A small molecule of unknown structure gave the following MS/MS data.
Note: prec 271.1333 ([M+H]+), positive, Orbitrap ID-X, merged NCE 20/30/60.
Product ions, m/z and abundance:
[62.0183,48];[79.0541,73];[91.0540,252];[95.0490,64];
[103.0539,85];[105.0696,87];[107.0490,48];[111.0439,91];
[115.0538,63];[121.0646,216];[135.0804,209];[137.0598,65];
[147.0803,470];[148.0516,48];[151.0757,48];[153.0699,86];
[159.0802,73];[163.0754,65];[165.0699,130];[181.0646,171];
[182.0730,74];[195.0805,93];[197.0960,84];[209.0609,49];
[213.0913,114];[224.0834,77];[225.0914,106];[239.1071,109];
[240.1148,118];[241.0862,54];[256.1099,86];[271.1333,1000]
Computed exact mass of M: 270.1256. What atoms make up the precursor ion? C17H19O3+. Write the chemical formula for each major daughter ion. 147.0803 C10H11O+, 121.0646 C8H9O+, 91.0540 C7H7+. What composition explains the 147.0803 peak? C10H11O+. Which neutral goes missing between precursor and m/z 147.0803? C7H8O2. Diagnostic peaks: 91.0540 = benzyl/tropylium. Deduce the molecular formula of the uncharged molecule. C17H18O3. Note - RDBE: 9. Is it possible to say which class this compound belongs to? Phenylpropanoids and polyketides > Stilbenes. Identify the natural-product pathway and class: Shikimates and Phenylpropanoids > Stilbenoids > Monomeric stilbenes. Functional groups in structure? methoxy; benzene ring. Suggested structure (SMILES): COc1ccc(C=Cc2cc(OC)cc(OC)c2)cc1.
